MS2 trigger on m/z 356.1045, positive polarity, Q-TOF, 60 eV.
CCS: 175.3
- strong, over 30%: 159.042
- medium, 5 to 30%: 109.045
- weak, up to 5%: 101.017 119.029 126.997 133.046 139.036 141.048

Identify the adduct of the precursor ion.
[M+H]+
Formulas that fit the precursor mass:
C15H19Cl2N5O (+1.6 ppm), C16H16F3N3OS (+1.7 ppm), C11H11F2N9O3 (+5.4 ppm), C13H23ClNO6P (+5.8 ppm); 99 CHNOPSFCl formulas within 10 ppm
Assigned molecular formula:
C16H16F3N3OS
Q: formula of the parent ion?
C16H17F3N3OS+
Notes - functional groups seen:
amide, tertiary amine, benzene ring, thiazole, trifluoromethyl
Resolved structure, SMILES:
C1CC1N(CC(=O)Nc1nccs1)Cc1ccc(C(F)(F)F)cc1
Compound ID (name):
2-[cyclopropyl({[4-(trifluoromethyl)phenyl]methyl})amino]-N-(1,3-thiazol-2-yl)acetamide
